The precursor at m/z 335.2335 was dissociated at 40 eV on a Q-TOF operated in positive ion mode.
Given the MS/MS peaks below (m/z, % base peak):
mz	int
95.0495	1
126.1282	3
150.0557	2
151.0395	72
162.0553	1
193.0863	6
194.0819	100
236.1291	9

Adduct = [M+H]+
Formula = C19H30N2O3
Smiles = COc1ccc(C(=O)NCCN2CCCCC2C)c(OC(C)C)c1
